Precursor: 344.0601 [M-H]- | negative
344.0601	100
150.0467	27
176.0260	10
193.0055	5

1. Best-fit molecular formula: C17H13ClFN3O2
2. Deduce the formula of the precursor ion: C17H12ClFN3O2-
3. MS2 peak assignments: 193.0055 C10H6ClO2-; 150.0467 C7H5FN3-
4. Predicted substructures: amide; benzene ring; pyrazole; aryl fluoride; aryl chloride
5. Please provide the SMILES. C1CC(C(=O)Nc2n[nH]c3ccc(F)cc23)c2cc(Cl)ccc2O1
6. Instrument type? Orbitrap ID-X
7. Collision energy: NCE 20%
